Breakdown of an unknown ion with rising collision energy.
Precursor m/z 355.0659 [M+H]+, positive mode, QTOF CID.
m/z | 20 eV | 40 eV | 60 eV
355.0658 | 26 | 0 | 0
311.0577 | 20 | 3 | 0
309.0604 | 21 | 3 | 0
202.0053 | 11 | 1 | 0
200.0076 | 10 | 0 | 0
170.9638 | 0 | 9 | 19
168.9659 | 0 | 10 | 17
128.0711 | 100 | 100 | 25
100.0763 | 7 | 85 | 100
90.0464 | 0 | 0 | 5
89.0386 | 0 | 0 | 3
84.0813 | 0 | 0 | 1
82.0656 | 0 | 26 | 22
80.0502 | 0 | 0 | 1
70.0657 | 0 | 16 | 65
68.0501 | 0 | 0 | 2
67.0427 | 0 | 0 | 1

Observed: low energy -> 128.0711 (C6H10NO2+) base peak; high energy -> 100.0763 (C5H10NO+) base peak.
Which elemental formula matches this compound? C15H19BrN2O3. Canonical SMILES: CN(Cc1ccccc1Br)C(=O)CN1CCCC1C(=O)O.
